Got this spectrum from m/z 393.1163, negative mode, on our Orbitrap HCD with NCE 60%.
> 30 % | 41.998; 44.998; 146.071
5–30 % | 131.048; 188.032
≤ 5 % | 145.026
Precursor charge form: [M+HCOO]-. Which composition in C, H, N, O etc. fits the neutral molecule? C17H15F3N4O. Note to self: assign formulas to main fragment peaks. 146.071 C8H8N3-, 131.048 C7H5N3-, 41.998 CNO-. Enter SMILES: Cn1c(CCNC(=O)c2ccc(C(F)(F)F)cc2)nc2cccnc21. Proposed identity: N-(2-{3-METHYL-3H-IMIDAZO[4,5-B]PYRIDIN-2-YL}ETHYL)-4-(TRIFLUOROMETHYL)BENZAMIDE.
